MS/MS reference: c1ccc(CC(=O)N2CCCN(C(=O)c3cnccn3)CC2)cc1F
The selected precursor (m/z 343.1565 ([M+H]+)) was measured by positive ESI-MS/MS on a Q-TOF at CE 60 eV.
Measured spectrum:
Tall [30-100%]:
79.029 [C4H3N2+] 107.024 [C5H3N2O+] 109.045 [C7H6F+] 136.051 [C6H6N3O+]
Medium [5-30%]:
83.029 106.040 [C5H4N3+] 150.067 [C7H8N3O+] 164.082 [C8H10N3O+]
Short [0-5%]:
81.044 [C4H5N2+] 107.061 [C6H7N2+] 146.071 [C8H8N3+] 162.066 [C8H8N3O+]
CCS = 169.4
